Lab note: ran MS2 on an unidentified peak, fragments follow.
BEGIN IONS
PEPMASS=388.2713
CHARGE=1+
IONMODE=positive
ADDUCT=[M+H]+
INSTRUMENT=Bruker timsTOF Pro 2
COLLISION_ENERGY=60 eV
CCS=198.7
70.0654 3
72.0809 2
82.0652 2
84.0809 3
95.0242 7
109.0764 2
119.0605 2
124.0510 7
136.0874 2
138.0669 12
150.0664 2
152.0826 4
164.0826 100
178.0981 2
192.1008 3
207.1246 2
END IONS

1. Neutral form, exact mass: 387.2634
2. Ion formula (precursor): C21H34N5O2+
3. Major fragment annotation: 164.0826 C8H10N3O+; 138.0669 C6H8N3O+; 95.0242 C4H3N2O+
4. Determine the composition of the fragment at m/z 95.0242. C4H3N2O+
5. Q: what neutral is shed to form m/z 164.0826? C13H24N2O
6. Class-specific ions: 70.0654 = pyrrolinium (proline/pyrrolidine immonium)
7. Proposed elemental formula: C21H33N5O2
8. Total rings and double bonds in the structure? 8
9. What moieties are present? amide; tertiary amine; aniline nitrogen; pyrrolidine
10. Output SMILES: n1cc(OCC2CCCC2)nc(N2CCCN(CC(=O)N3CCCC3)CC2)c1
